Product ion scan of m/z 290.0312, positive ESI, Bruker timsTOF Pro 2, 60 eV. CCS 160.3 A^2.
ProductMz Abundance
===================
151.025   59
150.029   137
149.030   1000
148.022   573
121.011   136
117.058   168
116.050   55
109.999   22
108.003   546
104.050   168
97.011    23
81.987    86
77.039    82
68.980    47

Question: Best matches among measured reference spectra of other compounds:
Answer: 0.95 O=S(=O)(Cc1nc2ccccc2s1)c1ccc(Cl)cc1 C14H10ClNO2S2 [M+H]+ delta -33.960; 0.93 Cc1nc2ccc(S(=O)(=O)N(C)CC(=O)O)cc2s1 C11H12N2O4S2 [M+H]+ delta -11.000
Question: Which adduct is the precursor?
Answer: [M+H]+
Question: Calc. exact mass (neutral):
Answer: 289.0231
Question: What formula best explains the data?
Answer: C14H11NO2S2
Question: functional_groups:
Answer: sulfone, benzene ring, thiazole
Question: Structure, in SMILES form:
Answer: O=S(=O)(Cc1nc2ccccc2s1)c1ccccc1
Question: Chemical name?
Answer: 2-[(benzenesulfonyl)methyl]-1,3-benzothiazole
